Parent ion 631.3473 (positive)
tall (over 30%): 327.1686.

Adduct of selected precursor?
[2M+Na]+
Anyone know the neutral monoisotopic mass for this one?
304.1787
Elemental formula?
C17H24N2O3
Which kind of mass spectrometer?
Bruker timsTOF Pro 2
CE:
stepped 20/40/60 eV
CCS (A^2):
261.3
